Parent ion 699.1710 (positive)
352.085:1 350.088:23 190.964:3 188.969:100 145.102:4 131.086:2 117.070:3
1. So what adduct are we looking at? [2M+H]+
2. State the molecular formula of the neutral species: C17H19NO3S2
3. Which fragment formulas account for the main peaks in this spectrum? 350.088 C17H20NO3S2+, 188.969 C6H5O3S2+, 145.102 C11H13+, 117.070 C9H9+
4. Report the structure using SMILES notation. O=S(C)(=O)c1cc(C(=O)NCCC2CCc3ccccc32)cs1
5. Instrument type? Bruker timsTOF Pro 2
6. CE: 60 eV
7. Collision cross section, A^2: 247.1
